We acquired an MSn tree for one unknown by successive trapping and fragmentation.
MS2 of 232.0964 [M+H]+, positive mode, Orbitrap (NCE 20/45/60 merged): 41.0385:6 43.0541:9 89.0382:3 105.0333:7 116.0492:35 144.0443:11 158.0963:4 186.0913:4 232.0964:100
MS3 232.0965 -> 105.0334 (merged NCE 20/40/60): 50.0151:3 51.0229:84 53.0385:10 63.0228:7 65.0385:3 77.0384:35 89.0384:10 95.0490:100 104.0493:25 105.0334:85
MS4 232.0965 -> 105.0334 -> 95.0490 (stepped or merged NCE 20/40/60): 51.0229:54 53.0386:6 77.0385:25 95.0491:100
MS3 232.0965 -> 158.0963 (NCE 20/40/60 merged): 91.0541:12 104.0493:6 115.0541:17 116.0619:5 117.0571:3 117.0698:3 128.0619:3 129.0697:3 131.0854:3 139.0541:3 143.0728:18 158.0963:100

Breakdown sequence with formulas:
C13H14NO3+ -(C2H2O3)-> C11H12N+
Formula: C13H13NO3
Name: 2-phenyl-5-(propan-2-yl)-1,3-oxazole-4-carboxylic acid
Smiles: CC(C)c1oc(-c2ccccc2)nc1C(=O)O
